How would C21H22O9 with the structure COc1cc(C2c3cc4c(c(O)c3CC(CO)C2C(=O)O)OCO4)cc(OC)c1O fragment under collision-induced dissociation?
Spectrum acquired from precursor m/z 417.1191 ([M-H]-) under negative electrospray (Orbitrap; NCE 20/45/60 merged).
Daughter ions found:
417.1172/100.0 (C21H21O9-)
373.1268/18.5 (C20H21O7-)
343.0802/13.2 (C18H15O7-)
327.0857/8.5 (C18H15O6-)
315.0857/11.6 (C17H15O6-)
313.1067/10.9 (C18H17O5-)
299.0912/7.0 (C17H15O5-)
297.0753/10.2 (C17H13O5-)
257.0442/8.2 (C14H9O5-)
187.0395/7.9 (C11H7O3-)
139.0398/39.7 (C7H7O3-)
124.0163/21.1 (C6H4O3-)
